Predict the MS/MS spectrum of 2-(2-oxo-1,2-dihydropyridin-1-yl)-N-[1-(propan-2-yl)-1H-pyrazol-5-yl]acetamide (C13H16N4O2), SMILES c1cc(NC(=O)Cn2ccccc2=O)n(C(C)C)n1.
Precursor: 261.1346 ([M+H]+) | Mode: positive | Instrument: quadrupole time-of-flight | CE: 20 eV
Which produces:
m/z 80.0501 2 / 84.0563 8 / 108.0448 10 / 126.1031 49 / 136.0398 100 / 261.1351 5
Collision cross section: 158.3
